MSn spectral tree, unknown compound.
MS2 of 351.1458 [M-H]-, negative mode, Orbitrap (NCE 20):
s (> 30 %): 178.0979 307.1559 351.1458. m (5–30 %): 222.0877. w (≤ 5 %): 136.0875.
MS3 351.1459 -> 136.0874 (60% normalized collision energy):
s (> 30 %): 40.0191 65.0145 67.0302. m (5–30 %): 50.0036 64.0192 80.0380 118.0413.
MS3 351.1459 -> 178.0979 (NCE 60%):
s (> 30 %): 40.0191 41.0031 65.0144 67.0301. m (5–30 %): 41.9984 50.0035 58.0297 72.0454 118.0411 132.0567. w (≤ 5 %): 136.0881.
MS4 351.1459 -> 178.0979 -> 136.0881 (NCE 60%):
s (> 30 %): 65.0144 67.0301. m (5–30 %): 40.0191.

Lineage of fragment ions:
C19H19N4O3- -(C12H9NO3)-> C7H10N3-
C19H19N4O3- -(C10H7NO2)-> C9H12N3O- -(C2H2O)-> C7H10N3-
Question: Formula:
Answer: C19H20N4O3
Question: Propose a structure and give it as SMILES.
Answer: C1(C)Cn2nc(C(=O)O)cc2CN1C(=O)CCc1c[nH]c2ccccc12
